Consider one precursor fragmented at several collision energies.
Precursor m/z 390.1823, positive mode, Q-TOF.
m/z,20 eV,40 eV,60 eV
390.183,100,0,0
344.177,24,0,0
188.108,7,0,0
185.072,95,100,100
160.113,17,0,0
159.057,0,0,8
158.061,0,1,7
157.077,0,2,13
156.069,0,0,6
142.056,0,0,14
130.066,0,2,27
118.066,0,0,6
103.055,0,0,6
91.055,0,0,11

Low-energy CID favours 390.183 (C23H24N3O3+), whereas high-energy CID favours 185.072 (C11H9N2O+).
adduct: [M+H]+
fragments: 344.177 C22H22N3O+; 185.072 C11H9N2O+; 160.113 C11H14N+; 157.077 C10H9N2+; 130.066 C9H8N+; 91.055 C7H7+
formula: C23H23N3O3
smiles: Cc1ccccc1-n1cc(C(=O)N2CCC(C(=O)O)(c3ccccc3)CC2)cn1
